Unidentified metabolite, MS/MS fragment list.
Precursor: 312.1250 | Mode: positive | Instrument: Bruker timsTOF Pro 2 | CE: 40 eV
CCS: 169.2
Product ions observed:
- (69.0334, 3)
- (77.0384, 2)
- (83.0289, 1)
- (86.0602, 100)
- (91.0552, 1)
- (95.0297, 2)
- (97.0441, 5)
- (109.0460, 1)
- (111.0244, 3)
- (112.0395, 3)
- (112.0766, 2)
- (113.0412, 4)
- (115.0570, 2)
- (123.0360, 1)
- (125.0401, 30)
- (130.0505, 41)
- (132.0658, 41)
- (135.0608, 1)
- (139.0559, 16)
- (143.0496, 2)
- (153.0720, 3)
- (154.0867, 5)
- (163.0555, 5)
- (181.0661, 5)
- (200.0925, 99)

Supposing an [M+H]+ ion, M works out to 312.1250 - 1.0073 = 311.1177 Da.
Elemental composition C15H18FNO5 (+2.6 ppm, RDBE 7), picked from 37 formulas within 10 ppm.
Top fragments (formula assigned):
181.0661 C10H10FO2+, loss of C5H9NO3
163.0555 C10H8FO+, loss of C5H11NO4
154.0867 C8H12NO2+, loss of C7H7FO3
139.0559 C8H8FO+, loss of C7H11NO4
132.0658 C5H10NO3+, loss of C10H9FO2
130.0505 C5H8NO3+, loss of C10H11FO2
125.0401 C7H6FO+, loss of C8H13NO4
97.0441 C6H6F+, loss of C9H13NO5
86.0602 C4H8NO+, loss of C11H11FO4
Pretty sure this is c1cccc(F)c1OCCCC(=O)N1CCOCC1C(=O)O - formula checks out as C15H18FNO5.
